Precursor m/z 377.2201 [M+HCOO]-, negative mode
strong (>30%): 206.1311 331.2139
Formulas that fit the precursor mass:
C18H28N4O2 (+2.0 ppm), C13H29ClN8 (+4.6 ppm), C11H25FN10O (+6.7 ppm); 14 CHNOPSFCl formulas within 10 ppm
Molecular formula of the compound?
C18H28N4O2
Give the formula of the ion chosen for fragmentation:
C19H29N4O4-
Moieties:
amide; primary amine; urea; benzene ring
Structure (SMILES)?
CC(N)c1ccc(C(=O)NCCNC(=O)NC2CCCCC2)cc1
Putative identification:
4-(1-aminoethyl)-N-{2-[(cyclohexylcarbamoyl)amino]ethyl}benzamide
Instrument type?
Bruker timsTOF Pro 2
Which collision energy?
20/40/60 eV combined
CCS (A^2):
203.9
